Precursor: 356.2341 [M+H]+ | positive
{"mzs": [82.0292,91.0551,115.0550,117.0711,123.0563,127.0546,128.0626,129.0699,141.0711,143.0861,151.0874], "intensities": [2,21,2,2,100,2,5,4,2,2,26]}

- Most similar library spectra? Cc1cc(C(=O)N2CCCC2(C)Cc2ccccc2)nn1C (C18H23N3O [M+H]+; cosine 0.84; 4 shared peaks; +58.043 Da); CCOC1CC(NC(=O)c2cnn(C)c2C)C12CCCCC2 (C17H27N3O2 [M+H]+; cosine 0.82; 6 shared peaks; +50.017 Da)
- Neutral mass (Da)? 355.2260
- Elemental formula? C21H29N3O2
- Resolved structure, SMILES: C1CN(C(=O)c2c(C)nn(CC)c2C)CCC1(CO)Cc1ccccc1
- Name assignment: [4-benzyl-1-(1-ethyl-3,5-dimethyl-1H-pyrazole-4-carbonyl)piperidin-4-yl]methanol
- Which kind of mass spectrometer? Bruker timsTOF Pro 2
- Which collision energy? 60 eV
- CCS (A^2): 189.1
